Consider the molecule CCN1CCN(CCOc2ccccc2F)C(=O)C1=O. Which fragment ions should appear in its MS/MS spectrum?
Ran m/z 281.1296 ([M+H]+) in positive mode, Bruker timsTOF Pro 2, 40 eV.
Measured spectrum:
MEDIUM (5 to 30%): 113.1075 / 113.0712 / 141.0660 / 127.0868 / 96.0805 / 68.0493 / 114.0787 / 91.0542 / 109.0448 / 100.0758 / 69.0447 / 139.0555 / 72.0810 / 143.0816 / 95.0292 / 71.0610 | TALL (over 30%): 169.0978 / 141.1027 / 70.0652 / 99.0557
Ion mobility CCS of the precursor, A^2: 159.3
